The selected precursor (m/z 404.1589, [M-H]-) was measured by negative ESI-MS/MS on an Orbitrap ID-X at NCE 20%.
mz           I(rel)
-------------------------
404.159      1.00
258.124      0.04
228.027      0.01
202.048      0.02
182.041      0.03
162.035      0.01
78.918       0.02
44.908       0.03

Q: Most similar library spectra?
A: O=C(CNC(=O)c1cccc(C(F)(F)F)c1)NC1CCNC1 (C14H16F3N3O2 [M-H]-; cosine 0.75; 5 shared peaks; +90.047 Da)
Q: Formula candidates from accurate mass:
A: C21H22F3N3O2 (-0.6 ppm), C14H22F3N9S (-2.3 ppm), C17H29FN3O3PS (+2.6 ppm); 58 CHNOPSFCl formulas within 5 ppm
Q: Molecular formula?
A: C21H22F3N3O2
Q: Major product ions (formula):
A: 258.124 C14H16N3O2-
Q: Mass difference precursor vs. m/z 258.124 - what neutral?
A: C7H5F3
Q: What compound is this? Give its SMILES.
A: O=C(CNC(=O)c1cccc(C(F)(F)F)c1)NC1CCN(Cc2ccccc2)C1
